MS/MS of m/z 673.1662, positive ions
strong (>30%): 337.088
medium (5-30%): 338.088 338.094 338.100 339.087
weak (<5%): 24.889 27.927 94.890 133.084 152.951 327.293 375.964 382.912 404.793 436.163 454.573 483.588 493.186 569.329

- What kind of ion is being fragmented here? [2M+H]+
- Top-ranked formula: C13H13FN6O2S
- Write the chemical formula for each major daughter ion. 337.088 C13H14FN6O2S+
- DBE: 10
- What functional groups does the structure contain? nitrile, sulfonamide, benzene ring, aryl fluoride
- Report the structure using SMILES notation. N#Cc1ccc(S(=O)(=O)NC2CCc3nnnn3CC2)cc1F
- Which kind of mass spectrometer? Bruker timsTOF Pro 2
- Energy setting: 20 eV
- CCS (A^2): 231.0
